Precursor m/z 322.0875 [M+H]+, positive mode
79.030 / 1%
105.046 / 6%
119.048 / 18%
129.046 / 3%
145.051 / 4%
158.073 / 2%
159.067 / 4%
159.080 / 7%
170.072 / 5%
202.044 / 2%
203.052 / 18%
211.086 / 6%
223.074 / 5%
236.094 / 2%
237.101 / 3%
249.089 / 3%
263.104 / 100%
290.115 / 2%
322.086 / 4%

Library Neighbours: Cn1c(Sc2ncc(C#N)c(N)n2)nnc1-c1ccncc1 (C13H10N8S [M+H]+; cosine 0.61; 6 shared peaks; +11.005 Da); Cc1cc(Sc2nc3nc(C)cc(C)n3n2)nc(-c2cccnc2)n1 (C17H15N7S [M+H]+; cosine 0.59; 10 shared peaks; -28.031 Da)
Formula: C15H11N7S
Groups: pyridine; pyrimidine
Name: 4-methyl-2-(pyridin-2-yl)-6-{[1,2,4]triazolo[1,5-a]pyrimidin-2-ylsulfanyl}pyrimidine
Smiles: Cc1cc(Sc2nc3ncccn3n2)nc(-c2ccccn2)n1
Instrument: Bruker timsTOF Pro 2
Collision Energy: 40 eV
Ccs: 256.5
